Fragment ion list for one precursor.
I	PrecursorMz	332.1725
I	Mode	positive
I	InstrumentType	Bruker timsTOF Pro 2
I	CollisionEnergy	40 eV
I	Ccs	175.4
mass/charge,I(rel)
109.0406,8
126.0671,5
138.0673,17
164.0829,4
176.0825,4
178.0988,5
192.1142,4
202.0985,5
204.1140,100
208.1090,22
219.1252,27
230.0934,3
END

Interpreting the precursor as [M+H]+ gives M = 332.1725 - 1.0073, i.e. 331.1652 Da.
Taking C16H21N5O3 from the 36 candidates at 10 ppm (+2.4 ppm error, RDBE 9).
Interpreting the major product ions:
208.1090 C10H14N3O2+, loss of C6H8N2O
204.1140 C11H14N3O+, loss of C5H8N2O2
202.0985 C11H12N3O+, loss of C5H10N2O2
192.1142 C10H14N3O+, loss of C6H8N2O2
178.0988 C9H12N3O+, loss of C7H10N2O2
176.0825 C9H10N3O+, loss of C7H12N2O2
138.0673 C6H8N3O+, loss of C10H14N2O2
126.0671 C5H8N3O+, loss of C11H14N2O2
109.0406 C5H5N2O+, loss of C11H17N3O2
Substructure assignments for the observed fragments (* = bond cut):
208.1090 *C1(O)CCCN(c2nccc(OC)n2)C1
176.0825 *c1ccnc(N2CCCC(*)(O)C2)n1
126.0671 *N(*)c1nccc(OC)n1
What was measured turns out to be C1CCC(O)(Cc2nc(C3CC3)no2)CN1c1nccc(OC)n1, i.e. C16H21N5O3.
